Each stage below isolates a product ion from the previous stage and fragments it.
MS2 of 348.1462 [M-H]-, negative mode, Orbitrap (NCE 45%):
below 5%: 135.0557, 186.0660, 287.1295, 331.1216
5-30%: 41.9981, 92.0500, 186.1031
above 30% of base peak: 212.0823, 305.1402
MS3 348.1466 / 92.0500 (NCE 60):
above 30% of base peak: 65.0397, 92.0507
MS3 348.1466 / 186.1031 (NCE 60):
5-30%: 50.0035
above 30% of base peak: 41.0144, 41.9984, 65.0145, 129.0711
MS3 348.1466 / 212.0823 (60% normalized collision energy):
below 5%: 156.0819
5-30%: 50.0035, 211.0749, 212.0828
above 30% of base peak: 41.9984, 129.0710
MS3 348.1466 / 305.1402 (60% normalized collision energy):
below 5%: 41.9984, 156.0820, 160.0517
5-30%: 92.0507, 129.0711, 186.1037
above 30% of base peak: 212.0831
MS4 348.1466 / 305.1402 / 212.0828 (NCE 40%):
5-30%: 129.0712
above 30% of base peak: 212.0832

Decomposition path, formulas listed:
C19H18N5O2-, minus C13H12N4O2 gives C6H6N-
C19H18N5O2-, minus C8H6N2O2 gives C11H12N3-
C19H18N5O2-, minus C7H8N2O gives C12H10N3O-
C19H18N5O2-, minus CHNO gives C18H17N4O-, minus C6H7N gives C12H10N3O-
FORMULA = C19H19N5O2
SMILES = Cc1cc(C)cc(-c2cc(NC(=O)c3ccc(NC(N)=O)cc3)n[nH]2)c1
